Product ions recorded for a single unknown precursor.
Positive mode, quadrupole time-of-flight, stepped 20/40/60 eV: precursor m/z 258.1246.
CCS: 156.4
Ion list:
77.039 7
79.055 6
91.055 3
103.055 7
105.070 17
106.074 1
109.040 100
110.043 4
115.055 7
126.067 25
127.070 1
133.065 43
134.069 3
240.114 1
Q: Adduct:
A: [M+H]+
Q: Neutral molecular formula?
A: C14H15N3O2
Q: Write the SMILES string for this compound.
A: Cn1ccc(C(=O)NC2c3ccccc3CC2O)n1
